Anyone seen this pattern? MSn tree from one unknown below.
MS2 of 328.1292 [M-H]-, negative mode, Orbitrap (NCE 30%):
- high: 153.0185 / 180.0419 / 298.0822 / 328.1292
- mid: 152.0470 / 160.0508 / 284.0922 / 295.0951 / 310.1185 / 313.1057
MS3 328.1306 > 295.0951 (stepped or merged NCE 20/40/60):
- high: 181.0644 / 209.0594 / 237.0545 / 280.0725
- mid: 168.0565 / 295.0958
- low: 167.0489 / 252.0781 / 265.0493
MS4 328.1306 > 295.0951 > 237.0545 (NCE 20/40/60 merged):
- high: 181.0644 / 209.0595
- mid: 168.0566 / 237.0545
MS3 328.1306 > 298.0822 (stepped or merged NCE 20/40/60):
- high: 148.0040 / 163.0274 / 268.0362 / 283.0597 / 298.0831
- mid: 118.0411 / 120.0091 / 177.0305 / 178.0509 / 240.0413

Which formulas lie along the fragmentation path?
C17H18N3O4- -(CH5O)-> C16H13N3O3-
C17H18N3O4- -(C2H6)-> C15H12N3O4-
Q: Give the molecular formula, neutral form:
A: C17H19N3O4
Q: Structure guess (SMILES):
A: COc1cc(C(=O)NN=C(C)c2cccnc2)cc(OC)c1OC
